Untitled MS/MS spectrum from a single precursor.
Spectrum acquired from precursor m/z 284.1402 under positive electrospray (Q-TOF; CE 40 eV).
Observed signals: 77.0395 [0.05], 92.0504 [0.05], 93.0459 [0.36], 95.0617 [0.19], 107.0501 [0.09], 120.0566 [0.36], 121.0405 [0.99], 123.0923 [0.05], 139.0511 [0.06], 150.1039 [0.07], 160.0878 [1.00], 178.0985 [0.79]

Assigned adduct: [M+H]+. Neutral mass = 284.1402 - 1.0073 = 283.1329 Da.
Taking C16H17N3O2 from the 20 candidates at 10 ppm (+3.0 ppm error, RDBE 10).
What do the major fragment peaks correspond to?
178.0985 C9H12N3O+, loss of C7H6O
160.0878 C9H10N3+, loss of C7H8O2
150.1039 C8H12N3+, loss of C8H6O2
121.0405 C6H5N2O+, loss of C10H13NO
120.0566 C6H6N3+, loss of C10H12O2
107.0501 C7H7O+, loss of C9H11N3O
95.0617 C5H7N2+, loss of C11H11NO2
93.0459 C5H5N2+, loss of C11H13NO2
92.0504 C6H6N+, loss of C10H12N2O2
Explained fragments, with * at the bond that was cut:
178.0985 *C(C)CN(*)C(=O)c1ccc(C)nn1
121.0405 *C(=O)c1ccc(C)nn1
107.0501 *Cc1ccccc1O*
95.0617 *c1ccc(C)nn1
The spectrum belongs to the C16H17N3O2 compound Cc1ccc(C(=O)N2Cc3ccccc3OC(C)C2)nn1.
